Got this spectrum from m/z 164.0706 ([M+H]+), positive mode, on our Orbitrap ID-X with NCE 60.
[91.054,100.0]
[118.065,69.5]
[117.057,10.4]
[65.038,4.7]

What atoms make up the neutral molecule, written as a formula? C9H9NO2. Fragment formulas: 118.065 C8H8N+; 117.057 C8H7N+; 91.054 C7H7+. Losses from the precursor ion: CH2O2 (formic acid (or H2O + CO)) to 118.065. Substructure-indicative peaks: 91.054 = benzyl/tropylium. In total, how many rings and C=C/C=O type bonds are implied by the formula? 6. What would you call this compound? Indoline-3-carboxylic acid. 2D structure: O=C(O)C1CNc2ccccc21.
